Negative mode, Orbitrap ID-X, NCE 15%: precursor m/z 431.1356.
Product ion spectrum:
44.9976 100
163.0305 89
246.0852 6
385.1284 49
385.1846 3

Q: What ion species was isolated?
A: [M+HCOO]-
Q: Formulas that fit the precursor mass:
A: C14H28ClFN4OS2 (-0.8 ppm), C17H19ClN8O (+0.9 ppm), C9H20ClF5N8O (+1.3 ppm), C17H18F4N4O2 (+2.1 ppm), C12H27N4O6PS (-3.9 ppm); 63 CHNOPSFCl formulas within 5 ppm
Q: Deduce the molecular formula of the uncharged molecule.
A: C17H18F4N4O2
Q: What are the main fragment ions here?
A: 385.1284 C17H17F4N4O2-
Q: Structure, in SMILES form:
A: O=C(NCC(F)(F)F)C1CCN(Cc2noc(-c3ccc(F)cc3)n2)CC1
Q: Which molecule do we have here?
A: 1-{[5-(4-fluorophenyl)-1,2,4-oxadiazol-3-yl]methyl}-N-(2,2,2-trifluoroethyl)piperidine-4-carboxamide
